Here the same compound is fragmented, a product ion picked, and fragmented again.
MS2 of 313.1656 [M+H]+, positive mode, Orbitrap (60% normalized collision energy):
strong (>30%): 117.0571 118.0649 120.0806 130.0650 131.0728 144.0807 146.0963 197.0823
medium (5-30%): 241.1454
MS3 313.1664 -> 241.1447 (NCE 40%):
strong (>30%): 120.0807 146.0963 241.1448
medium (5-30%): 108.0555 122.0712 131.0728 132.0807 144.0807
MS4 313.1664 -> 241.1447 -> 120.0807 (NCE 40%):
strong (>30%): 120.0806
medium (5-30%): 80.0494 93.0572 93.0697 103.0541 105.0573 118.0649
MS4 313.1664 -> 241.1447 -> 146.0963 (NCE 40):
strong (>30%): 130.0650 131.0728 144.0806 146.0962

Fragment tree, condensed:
C17H21N4O2+ -(C3H4O2)-> C14H17N4+ -(C6H7N3)-> C8H10N+
C17H21N4O2+ -(C3H4O2)-> C14H17N4+ -(C4H5N3)-> C10H12N+
1. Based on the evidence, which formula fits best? C17H20N4O2
2. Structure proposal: CCOC(=O)c1nccc(N2CCCC(c3ccncc3)C2)n1
